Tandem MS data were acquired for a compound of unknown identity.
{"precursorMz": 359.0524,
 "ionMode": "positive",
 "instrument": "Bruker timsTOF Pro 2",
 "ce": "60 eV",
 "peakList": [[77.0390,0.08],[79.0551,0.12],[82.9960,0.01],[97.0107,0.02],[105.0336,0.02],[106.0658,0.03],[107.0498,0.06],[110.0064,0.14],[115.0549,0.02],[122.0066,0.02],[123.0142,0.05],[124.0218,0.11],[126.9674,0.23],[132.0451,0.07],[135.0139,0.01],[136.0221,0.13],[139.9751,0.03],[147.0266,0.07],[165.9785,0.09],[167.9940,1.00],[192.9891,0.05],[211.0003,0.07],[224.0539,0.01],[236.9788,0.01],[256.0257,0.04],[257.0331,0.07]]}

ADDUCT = [M+H]+
FORMULA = C17H14N2O3S2
SMILES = O=C(O)CC(NC(=O)c1cnc(-c2ccsc2)s1)c1ccccc1
